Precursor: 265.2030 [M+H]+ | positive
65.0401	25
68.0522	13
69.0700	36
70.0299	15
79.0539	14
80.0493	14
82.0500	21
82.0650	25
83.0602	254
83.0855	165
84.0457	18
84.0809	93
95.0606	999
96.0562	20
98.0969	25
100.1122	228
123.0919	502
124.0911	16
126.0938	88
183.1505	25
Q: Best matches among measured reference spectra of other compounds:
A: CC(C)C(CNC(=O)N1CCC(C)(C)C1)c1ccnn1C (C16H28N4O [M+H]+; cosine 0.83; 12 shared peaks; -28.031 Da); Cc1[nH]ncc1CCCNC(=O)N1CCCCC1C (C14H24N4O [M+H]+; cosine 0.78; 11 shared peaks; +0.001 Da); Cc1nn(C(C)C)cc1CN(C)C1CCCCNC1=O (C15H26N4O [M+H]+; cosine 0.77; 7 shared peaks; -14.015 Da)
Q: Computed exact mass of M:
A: 264.1950
Q: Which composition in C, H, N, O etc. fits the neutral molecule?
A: C14H24N4O
Q: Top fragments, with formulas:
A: 123.0919 C7H11N2+, 100.1122 C6H14N+, 95.0606 C5H7N2+, 83.0855 C6H11+, 83.0602 C4H7N2+
Q: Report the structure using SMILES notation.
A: C(CCn1cc(C)cn1)NC(=O)N1CCC(C)(C)C1
Q: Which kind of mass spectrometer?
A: Bruker timsTOF Pro 2
Q: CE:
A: 60 eV
Q: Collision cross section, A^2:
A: 166.7
